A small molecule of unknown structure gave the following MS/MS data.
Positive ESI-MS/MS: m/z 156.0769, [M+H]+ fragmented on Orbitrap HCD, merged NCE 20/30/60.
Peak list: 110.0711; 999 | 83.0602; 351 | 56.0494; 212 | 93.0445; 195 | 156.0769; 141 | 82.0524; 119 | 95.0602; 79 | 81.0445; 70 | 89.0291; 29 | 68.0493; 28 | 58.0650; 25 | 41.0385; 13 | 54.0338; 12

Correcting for [M+H]+, the parent compound comes out at 156.0769 - 1.0073 = 155.0696 Da.
Only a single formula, C6H9N3O2, lies within 5 ppm of the measured mass (+0.9 ppm, RDBE 4).
Assign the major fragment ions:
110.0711 C5H8N3+, loss of formic acid (or H2O + CO) (CH2O2); histidine immonium
95.0602 C5H7N2+, loss of CH3NO2
93.0445 C5H5N2+, loss of CH5NO2
83.0602 C4H7N2+, loss of C2H3NO2
82.0524 C4H6N2+, loss of C2H4NO2
81.0445 C4H5N2+, loss of glycine (C2H5NO2)
56.0494 C3H6N+, loss of C3H4N2O2
Portions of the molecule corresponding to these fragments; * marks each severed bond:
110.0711 *C(N)Cc1cnc[nH]1
95.0602 *C(*)Cc1cnc[nH]1
93.0445 *C(*)Cc1cnc[nH]1
83.0602 *Cc1cnc[nH]1
Biosynthetic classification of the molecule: Amino acids and Peptides; Small peptides
From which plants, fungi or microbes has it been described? Caenorhabditis elegans, Phaseolus vulgaris, Trigonella foenum-graecum and others
The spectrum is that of L-histidine, C6H9N3O2, SMILES NC(Cc1cnc[nH]1)C(=O)O.
